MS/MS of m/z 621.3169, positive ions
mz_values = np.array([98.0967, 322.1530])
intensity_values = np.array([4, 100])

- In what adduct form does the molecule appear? [2M+Na]+
- Formula: C17H21N3O2
- Number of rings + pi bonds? 9
- Elucidated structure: Cc1cccc(CC(=O)N2CCCCCC2c2ncon2)c1
- MS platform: Bruker timsTOF Pro 2
- Which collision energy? 40 eV
- Collision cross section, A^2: 238.6
